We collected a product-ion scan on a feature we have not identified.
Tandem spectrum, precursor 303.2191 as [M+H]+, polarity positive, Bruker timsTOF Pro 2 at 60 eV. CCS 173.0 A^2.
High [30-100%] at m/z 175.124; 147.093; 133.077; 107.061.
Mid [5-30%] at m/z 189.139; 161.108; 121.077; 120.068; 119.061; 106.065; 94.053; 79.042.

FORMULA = C17H26N4O
SMILES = CN(CCC1CCN(c2ccncc2)CC1)C1CCNC1=O
